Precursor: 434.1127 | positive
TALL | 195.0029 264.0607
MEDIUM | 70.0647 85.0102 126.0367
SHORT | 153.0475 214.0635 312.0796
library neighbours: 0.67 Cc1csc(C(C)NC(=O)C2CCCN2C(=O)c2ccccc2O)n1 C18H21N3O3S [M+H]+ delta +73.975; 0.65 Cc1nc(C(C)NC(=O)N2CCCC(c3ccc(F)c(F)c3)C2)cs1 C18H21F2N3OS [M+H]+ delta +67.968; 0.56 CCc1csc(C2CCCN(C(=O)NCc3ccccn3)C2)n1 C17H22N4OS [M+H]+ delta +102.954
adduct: [M+H]+
neutral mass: 433.1054
formula: C16H21F2N5O3S2
fragments: 195.0029 C5H5F2N2O2S+; 126.0367 C6H8NS+; 70.0647 C4H8N+
smiles: Cc1nc(CCNC(=O)C2CCCN2S(=O)(=O)c2cnn(C(F)F)c2C)cs1
name: 1-{[1-(DIFLUOROMETHYL)-5-METHYL-1H-PYRAZOL-4-YL]SULFONYL}-N-[2-(2-METHYL-1,3-THIAZOL-4-YL)ETHYL]PROLINAMIDE
instrument: Orbitrap ID-X
collision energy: 45% (normalized)
